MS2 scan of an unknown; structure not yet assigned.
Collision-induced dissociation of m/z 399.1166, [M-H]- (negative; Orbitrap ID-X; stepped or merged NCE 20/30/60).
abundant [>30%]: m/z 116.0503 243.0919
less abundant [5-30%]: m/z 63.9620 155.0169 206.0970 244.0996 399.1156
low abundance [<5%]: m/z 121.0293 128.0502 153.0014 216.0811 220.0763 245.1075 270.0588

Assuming [M-H]-, subtracting the adduct gives 399.1166 + 1.0073 = 400.1239 Da for the neutral.
Only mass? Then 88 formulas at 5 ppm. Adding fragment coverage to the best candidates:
C14H18F2N8O2S -0.7 ppm, 99%
C24H20N2O2S -1.7 ppm, 100%
C15H22FN6O2PS -2.0 ppm, 100%
C10H25N8O3PS2 +2.5 ppm, 99%
Tied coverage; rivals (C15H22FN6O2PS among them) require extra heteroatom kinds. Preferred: C24H20N2O2S, -1.7 ppm, RDBE 16.
Working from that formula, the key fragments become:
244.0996 C17H12N2-, loss of C7H7O2S
243.0919 C17H11N2-, loss of C7H8O2S
206.0970 C15H12N-, loss of C9H7NO2S
155.0169 C7H7O2S-, loss of C17H12N2
153.0014 C7H5O2S-, loss of C17H14N2
116.0503 C8H6N-, loss of C16H13NO2S
63.9620 O2S-, loss of C24H19N2
Annotated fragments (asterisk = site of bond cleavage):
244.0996 *N1C=Cc2ccccc2C1c1c[nH]c2ccccc12
243.0919 *N1C=Cc2ccccc2C1c1c[nH]c2ccccc12
206.0970 *c1ccccc1C(*)c1c[nH]c2ccccc12
155.0169 *S(=O)(=O)Cc1ccccc1
Answer: IBR2; C24H20N2O2S; O=S(=O)(Cc1ccccc1)N1C=Cc2ccccc2C1c1c[nH]c2ccccc12
